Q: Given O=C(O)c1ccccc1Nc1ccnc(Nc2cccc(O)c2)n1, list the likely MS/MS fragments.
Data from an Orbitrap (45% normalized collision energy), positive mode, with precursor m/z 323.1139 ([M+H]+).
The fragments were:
120.044 10
144.044 3
162.055 3
170.071 8
171.055 4
186.066 9
187.050 3
196.050 7
237.066 13
262.097 2
264.077 9
278.092 78
287.093 6
305.103 100
